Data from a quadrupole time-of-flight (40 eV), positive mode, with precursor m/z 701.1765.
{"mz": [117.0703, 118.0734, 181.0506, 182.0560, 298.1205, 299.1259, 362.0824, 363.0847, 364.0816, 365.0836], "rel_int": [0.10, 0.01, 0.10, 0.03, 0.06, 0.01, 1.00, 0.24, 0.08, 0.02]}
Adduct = [2M+Na]+
Neutral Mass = 339.0929
Formula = C19H17NO3S
Groups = sulfone; benzene ring
Smiles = o1cc(CS(=O)(=O)CC=Cc2ccccc2)nc1-c1ccccc1
